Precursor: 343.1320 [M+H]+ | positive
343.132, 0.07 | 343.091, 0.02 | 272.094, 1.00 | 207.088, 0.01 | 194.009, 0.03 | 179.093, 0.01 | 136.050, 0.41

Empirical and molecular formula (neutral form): C16H15FN6O2
Which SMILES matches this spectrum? N(C)(CC(=O)NC)c1ncncc1-c1nc(-c2ccccc2F)no1
MS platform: Orbitrap ID-X
CE: 30% (normalized)
